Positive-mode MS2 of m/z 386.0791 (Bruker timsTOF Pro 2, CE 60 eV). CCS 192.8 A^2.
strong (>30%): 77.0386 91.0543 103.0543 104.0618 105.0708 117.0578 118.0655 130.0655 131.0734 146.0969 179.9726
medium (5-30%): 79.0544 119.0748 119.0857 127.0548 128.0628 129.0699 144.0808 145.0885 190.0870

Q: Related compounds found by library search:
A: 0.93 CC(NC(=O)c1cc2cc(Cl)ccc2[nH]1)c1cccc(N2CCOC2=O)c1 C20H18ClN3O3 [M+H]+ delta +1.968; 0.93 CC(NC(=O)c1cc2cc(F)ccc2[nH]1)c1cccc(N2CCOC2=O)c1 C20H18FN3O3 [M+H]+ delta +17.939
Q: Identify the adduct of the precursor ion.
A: [M+H]+
Q: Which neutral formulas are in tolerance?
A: C12H18Cl2FN5O4 (-0.4 ppm), C24H10F3NO (+1.0 ppm), C16H14F3N3O3S (+2.7 ppm); 170 CHNOPSFCl formulas within 10 ppm
Q: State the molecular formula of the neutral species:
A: C16H14F3N3O3S
Q: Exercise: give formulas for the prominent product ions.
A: 179.9726 C5HF3NOS+; 146.0969 C10H12N+; 131.0734 C9H9N+; 130.0655 C9H8N+; 118.0655 C8H8N+; 103.0543 C8H7+; 91.0543 C7H7+; 77.0386 C6H5+
Q: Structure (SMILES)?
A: CC(NC(=O)c1csc(C(F)(F)F)n1)c1cccc(N2CCOC2=O)c1
